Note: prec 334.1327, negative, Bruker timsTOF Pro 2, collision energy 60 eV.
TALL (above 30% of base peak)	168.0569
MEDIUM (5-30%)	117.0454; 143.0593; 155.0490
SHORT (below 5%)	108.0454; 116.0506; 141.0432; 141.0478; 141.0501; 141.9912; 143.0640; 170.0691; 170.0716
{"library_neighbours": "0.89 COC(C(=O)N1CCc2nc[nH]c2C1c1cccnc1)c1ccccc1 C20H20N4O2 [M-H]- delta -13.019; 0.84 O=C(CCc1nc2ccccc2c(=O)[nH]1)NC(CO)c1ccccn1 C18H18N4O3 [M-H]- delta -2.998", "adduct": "[M-H]-", "formula": "C18H17N5O2", "smiles": "O=C(c1ocnc1C1CC1)N1CCc2nc[nH]c2C1c1cccnc1", "name": "3-[5-(4-cyclopropyl-1,3-oxazole-5-carbonyl)-3H,4H,5H,6H,7H-imidazo[4,5-c]pyridin-4-yl]pyridine"}
